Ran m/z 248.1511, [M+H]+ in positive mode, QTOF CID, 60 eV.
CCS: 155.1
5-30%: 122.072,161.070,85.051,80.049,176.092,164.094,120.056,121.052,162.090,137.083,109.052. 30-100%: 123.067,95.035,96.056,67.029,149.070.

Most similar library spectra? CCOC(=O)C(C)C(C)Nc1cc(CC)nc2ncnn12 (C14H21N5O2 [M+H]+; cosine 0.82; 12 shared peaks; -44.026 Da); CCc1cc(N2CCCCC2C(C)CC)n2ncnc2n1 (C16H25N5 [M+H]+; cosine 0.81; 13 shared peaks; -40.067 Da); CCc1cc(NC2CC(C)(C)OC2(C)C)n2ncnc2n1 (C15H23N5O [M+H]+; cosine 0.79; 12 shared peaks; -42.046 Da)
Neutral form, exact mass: 247.1433
Formula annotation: C12H17N5O
Top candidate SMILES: CCc1cc(N2CCCC2CO)n2ncnc2n1
